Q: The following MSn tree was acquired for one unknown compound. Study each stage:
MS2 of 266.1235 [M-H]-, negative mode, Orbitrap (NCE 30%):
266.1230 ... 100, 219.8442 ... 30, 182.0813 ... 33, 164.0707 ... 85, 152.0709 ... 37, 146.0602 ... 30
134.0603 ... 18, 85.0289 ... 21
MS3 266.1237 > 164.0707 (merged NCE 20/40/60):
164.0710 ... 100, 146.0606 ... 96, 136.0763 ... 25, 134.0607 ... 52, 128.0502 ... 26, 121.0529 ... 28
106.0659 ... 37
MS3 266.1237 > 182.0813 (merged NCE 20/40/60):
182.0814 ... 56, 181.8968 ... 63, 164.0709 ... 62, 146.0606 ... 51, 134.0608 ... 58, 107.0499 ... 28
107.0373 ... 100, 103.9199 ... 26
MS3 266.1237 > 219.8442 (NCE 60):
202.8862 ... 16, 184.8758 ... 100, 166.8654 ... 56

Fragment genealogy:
C10H20NO7- -(CH8O4)-> C9H12NO3-
Formula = C10H21NO7
Smiles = OCC(CO)NC1CC(O)(CO)C(O)C(O)C1O
Name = voglibose
